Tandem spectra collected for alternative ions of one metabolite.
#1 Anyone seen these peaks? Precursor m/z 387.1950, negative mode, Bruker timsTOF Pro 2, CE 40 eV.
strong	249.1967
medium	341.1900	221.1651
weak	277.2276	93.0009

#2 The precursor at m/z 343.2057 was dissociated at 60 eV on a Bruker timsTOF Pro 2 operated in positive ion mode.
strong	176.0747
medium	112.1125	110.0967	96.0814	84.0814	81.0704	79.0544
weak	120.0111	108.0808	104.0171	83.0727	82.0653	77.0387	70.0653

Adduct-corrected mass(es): 342.1968 from 387.1950 as [M+HCOO]-; 342.1984 from 343.2057 as [M+H]+.
Formula	C17H30N2O3S
Fragments	from the [M+H]+ precursor, 176.0747 C7H14NO2S+; 112.1125 C7H14N+; 96.0814 C6H10N+; 84.0814 C5H10N+; 81.0704 C6H9+
Smiles	CC(NC(=O)CN1CCS(=O)(=O)C(C)(C)C1)C1CC2CCC1C2
